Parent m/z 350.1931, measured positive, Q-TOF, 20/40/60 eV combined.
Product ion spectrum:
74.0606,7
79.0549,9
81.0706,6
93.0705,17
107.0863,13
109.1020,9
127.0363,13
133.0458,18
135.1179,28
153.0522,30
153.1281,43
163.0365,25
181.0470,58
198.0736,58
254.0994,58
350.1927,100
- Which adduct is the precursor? [M+H]+
- Suggest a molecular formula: C20H25F2NO2
- Annotate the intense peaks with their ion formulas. 254.0994 C13H14F2NO2+; 198.0736 C10H10F2NO+; 181.0470 C10H7F2O+
- Write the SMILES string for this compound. O=C(NC1CCOC2(CCCCC2)C1)C1CC1c1ccc(F)cc1F
- What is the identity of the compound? 2-(2,4-difluorophenyl)-N-{1-oxaspiro[5.5]undecan-4-yl}cyclopropane-1-carboxamide
